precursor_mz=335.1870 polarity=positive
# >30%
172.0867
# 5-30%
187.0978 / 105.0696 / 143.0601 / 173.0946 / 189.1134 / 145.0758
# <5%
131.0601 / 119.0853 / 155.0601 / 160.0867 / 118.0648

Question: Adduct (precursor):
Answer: [M+H]+
Question: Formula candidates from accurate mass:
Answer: C20H22N4O (+1.1 ppm), C20H30S2 (+2.5 ppm), C9H25ClF2N8O (-3.2 ppm), C10H23FN10S (-4.4 ppm), C19H27ClN2O (-4.4 ppm); 16 CHNOPSFCl formulas within 5 ppm
Question: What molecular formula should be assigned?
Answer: C20H22N4O
Question: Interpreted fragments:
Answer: 187.0978 C10H11N4+; 172.0867 C10H10N3+; 105.0696 C8H9+
Question: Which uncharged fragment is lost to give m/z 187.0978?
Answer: C10H12O
Question: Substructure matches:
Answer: amide; benzene ring; pyridine; pyrazole
Question: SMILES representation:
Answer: Cc1ccccc1CCC(=O)NCc1ccc(-c2cnn(C)c2)nc1
Question: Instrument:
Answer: Orbitrap ID-X
Question: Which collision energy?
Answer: NCE 60%
